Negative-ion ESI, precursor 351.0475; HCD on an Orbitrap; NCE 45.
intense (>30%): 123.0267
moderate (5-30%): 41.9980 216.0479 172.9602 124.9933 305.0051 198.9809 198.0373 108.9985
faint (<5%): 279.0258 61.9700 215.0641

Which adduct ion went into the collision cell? [M-H]-. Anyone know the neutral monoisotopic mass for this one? 352.0551. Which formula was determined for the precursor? C15H15N2O4S2-. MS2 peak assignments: 305.0051 C13H9N2O3S2-; 198.9809 C6H3N2O4S-; 198.0373 C12H8NS-; 172.9602 C5H3NO2S2-; 124.9933 C5H3NOS-; 123.0267 C7H7S-; 108.9985 C5H3NS-; 41.9980 CNO-. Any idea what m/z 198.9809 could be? C6H3N2O4S-. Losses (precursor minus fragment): C2H6O (ethanol) to 305.0051. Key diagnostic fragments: 41.9980 = cyanate. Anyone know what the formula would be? C15H16N2O4S2. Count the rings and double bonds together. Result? 9. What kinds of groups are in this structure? sulfonamide; carbamate; benzene ring; pyridine. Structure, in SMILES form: CCOC(=O)NS(=O)(=O)c1cnccc1Sc1cccc(C)c1.
